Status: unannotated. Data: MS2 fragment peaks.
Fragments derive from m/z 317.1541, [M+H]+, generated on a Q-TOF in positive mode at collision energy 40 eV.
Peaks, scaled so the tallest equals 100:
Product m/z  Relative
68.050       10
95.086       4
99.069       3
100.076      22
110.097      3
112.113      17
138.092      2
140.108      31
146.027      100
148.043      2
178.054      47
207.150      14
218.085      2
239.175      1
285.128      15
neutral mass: 316.1457
precursor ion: C14H25N2O4S+
fragments: 178.054 C6H12NO3S+; 146.027 C5H8NO2S+; 140.108 C8H14NO+
formula: C14H24N2O4S
rdbe: 4
groups: amide, methoxy, sulfonamide, pyrrolidine
smiles: COC1CC(C(=O)N2CC3CCCC3C2)N(S(C)(=O)=O)C1
